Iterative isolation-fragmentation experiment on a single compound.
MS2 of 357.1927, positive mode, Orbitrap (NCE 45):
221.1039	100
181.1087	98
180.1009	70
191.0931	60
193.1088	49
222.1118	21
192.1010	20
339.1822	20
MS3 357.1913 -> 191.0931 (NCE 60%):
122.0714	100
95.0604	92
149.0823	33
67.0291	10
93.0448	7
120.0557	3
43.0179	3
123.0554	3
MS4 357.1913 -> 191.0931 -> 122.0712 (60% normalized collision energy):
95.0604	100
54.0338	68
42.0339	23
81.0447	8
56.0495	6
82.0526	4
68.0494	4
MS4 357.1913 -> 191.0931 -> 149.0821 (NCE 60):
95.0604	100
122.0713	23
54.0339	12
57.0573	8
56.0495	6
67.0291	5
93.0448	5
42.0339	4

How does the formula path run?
C19H25N4O3+ -(C10H14O2)-> C9H11N4O+ -(C3H3NO)-> C6H8N3+
C19H25N4O3+ -(C10H14O2)-> C9H11N4O+ -(C2H2O)-> C7H9N4+
Adduct	[M+H]+
Formula	C19H24N4O3
Smiles	CC(C)c1ccc(OCC(=O)Nc2cc(N3CCOCC3)ncn2)cc1
